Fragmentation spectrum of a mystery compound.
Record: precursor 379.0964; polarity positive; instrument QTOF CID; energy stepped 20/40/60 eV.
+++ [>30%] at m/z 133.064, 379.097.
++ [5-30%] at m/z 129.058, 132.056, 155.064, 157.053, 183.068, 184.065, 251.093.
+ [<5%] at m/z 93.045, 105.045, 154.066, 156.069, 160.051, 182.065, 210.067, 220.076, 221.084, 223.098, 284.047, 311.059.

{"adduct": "[M+H]+", "formula": "C20H15ClN4O2", "smiles": "Cc1nnc2ccc(C(=O)Nc3ccccc3Oc3ccccc3Cl)cn12"}
